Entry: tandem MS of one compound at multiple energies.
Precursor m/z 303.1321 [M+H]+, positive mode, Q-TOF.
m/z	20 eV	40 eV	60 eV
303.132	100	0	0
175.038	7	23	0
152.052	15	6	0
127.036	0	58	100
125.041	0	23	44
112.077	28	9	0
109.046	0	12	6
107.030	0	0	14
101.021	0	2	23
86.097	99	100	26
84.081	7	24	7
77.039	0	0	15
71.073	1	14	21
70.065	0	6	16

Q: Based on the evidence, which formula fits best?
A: C14H17F3N2O2
Q: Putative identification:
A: 1-{[2-(difluoromethoxy)-6-fluorophenyl]methyl}-3-methyl-3-(2-methylprop-2-en-1-yl)urea
Q: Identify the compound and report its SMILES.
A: C=C(C)CN(C)C(=O)NCc1c(F)cccc1OC(F)F
